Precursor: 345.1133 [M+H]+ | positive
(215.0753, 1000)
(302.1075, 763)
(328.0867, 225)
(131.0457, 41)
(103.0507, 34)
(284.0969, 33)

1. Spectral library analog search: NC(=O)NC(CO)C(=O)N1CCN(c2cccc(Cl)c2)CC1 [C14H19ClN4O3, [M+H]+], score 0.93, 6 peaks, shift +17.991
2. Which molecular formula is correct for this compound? C14H18ClFN4O3
3. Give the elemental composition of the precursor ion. C14H19ClFN4O3+
4. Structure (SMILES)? NC(=O)NC(CO)C(=O)N1CCN(c2ccc(F)cc2Cl)CC1
5. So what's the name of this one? {1-[4-(2-chloro-4-fluorophenyl)piperazin-1-yl]-3-hydroxy-1-oxopropan-2-yl}urea
6. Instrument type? Bruker timsTOF Pro 2
7. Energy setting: 20 eV
8. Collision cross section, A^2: 171.7
